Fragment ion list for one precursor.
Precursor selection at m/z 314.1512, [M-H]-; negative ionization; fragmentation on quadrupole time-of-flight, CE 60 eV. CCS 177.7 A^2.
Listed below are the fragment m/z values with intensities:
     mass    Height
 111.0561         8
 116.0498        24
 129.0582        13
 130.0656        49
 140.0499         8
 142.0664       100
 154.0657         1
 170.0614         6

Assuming [M-H]-, what neutral mass results? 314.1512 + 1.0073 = 315.1585 Da.
Elemental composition C17H21N3O3 (+0.6 ppm, RDBE 9), picked from 34 formulas within 10 ppm.
Which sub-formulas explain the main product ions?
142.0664 C10H8N-, loss of C7H12N2O3
130.0656 C9H8N-, loss of C8H12N2O3
129.0582 C9H7N-, loss of C8H13N2O3
116.0498 C8H6N-, loss of C9H14N2O3
111.0561 C5H7N2O-, loss of C12H13NO2
Annotated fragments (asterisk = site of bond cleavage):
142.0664 *Cn1c(C)cc2ccccc21
130.0656 *n1c(C)cc2ccccc21
129.0582 *n1c(C)cc2ccccc21
116.0498 *c1cc2ccccc2n1*
The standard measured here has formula C17H21N3O3 and structure N1(C(=O)Cn2c(C)cc3ccccc32)CC(OC)CC1C(N)=O.
